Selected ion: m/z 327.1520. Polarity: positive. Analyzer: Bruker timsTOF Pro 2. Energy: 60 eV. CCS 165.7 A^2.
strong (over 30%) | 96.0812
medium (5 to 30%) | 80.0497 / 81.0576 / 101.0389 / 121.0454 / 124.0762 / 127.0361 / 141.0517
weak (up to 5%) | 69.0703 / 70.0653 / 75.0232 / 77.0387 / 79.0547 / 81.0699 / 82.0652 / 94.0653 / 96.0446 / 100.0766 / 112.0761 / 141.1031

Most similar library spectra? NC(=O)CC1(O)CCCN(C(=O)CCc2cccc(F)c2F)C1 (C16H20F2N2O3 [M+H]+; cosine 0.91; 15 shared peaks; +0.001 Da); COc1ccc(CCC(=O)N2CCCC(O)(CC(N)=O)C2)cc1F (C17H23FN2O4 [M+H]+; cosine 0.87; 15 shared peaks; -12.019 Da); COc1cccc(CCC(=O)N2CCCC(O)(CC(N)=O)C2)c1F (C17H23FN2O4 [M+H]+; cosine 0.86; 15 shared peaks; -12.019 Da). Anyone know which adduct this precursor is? [M+H]+. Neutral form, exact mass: 326.1442. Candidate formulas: C16H20F2N2O3 (+1.6 ppm), C14H22F4N2S (+2.3 ppm), C10H22N4O8 (+2.9 ppm); 43 CHNOPSFCl formulas within 10 ppm. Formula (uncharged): C16H20F2N2O3. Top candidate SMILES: C(N)(=O)CC1(O)CCCN(C(=O)CCc2ccc(F)cc2F)C1.
